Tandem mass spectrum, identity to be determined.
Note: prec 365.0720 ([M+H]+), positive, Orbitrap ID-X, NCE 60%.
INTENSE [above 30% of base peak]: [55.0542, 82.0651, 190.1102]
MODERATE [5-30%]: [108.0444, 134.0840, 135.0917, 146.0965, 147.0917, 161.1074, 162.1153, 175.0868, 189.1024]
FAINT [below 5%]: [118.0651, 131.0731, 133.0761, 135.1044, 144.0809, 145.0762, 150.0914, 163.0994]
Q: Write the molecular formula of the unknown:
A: C17H17ClN2O3S
Q: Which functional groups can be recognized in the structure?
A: lactam, aniline nitrogen, sulfonamide, benzene ring, aryl chloride
Q: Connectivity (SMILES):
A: O=C1CCCCN1c1ccc(NS(=O)(=O)c2ccccc2Cl)cc1
